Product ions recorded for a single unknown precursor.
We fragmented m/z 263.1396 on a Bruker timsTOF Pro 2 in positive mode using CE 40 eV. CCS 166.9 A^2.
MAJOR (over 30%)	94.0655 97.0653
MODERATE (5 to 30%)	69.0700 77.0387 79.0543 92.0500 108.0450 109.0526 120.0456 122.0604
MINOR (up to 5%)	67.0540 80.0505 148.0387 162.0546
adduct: [M+H]+
formula: C14H18N2O3
smiles: CC1(C)CC1C(=O)Nc1ccc(OCC(N)=O)cc1
